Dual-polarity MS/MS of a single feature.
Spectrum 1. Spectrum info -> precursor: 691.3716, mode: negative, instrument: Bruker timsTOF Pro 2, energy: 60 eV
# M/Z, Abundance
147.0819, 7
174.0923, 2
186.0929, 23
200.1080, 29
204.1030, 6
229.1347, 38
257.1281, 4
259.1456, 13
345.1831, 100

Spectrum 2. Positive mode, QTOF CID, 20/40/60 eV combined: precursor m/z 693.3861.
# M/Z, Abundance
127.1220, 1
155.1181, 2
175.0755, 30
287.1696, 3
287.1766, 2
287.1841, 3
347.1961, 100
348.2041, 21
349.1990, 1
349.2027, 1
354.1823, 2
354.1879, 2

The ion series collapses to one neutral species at 346.1894 from 691.3716 as [2M-H]-, 346.1894 from 693.3861 as [2M+H]+.
FORMULA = C19H26N2O4
FRAGMENTS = from the [2M-H]- precursor, 345.1831 C19H25N2O4-; 259.1456 C15H19N2O2-; 229.1347 C14H17N2O-; 200.1080 C13H14NO-; 186.0929 C12H12NO-
SMILES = CC(CC(=O)O)N1CCN(C(=O)c2cccc3c2OCC3(C)C)CC1
